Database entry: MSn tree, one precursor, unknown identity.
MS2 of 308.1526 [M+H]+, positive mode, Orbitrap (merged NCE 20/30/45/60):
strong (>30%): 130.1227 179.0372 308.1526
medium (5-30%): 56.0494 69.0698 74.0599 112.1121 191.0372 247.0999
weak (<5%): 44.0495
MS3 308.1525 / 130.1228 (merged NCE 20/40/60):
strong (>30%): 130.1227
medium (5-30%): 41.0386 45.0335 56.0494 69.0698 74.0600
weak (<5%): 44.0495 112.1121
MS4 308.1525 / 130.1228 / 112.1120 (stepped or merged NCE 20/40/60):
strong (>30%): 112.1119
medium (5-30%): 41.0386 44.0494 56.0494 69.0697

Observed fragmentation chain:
C16H23ClN3O+, minus C9H7ClN2 gives C7H16NO+, minus H2O gives C7H14N+
1. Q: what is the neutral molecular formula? C16H22ClN3O
2. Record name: Cletoquine
3. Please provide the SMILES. CC(CCCNCCO)Nc1ccnc2cc(Cl)ccc12
